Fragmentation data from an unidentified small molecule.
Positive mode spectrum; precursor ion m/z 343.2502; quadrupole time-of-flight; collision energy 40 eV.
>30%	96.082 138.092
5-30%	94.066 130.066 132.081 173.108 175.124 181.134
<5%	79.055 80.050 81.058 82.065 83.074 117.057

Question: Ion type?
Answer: [M+H]+
Question: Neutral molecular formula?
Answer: C20H30N4O
Question: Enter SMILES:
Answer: c1ncccc1C1C(CN(C)Cc2ncc(C(C)(C)C)o2)CCN1C
Question: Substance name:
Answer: [(5-tert-butyl-1,3-oxazol-2-yl)methyl](methyl){[(2R,3S)-1-methyl-2-(pyridin-3-yl)pyrrolidin-3-yl]methyl}amine
